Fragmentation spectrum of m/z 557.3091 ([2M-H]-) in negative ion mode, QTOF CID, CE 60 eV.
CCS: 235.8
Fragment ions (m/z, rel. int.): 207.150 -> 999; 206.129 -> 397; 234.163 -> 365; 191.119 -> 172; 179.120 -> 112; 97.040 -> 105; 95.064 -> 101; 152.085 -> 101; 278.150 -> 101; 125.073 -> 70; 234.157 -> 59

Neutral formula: C14H21N3O3
Any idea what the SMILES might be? CCn1cc(C(=O)N(CC(=O)O)C2CCCCC2)cn1
